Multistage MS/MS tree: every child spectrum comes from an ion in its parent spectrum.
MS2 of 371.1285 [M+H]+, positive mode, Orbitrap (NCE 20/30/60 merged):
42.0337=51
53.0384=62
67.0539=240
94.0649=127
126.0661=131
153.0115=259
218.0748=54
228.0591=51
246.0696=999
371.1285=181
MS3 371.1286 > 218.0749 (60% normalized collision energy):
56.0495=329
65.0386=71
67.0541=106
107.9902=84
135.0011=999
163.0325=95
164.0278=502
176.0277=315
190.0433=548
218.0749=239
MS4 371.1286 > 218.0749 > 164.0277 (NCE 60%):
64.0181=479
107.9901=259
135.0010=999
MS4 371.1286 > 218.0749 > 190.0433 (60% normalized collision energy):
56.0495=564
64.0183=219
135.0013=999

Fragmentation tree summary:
C17H19N6O2S+ -(C6H7N3O2)-> C11H12N3S+ -(C4H6)-> C7H6N3S+
C17H19N6O2S+ -(C6H7N3O2)-> C11H12N3S+ -(C2H4)-> C9H8N3S+
{"formula": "C17H18N6O2S", "smiles": "COc1cc(NC(=O)C2CCCN(c3ncnc4sccc34)C2)ncn1"}
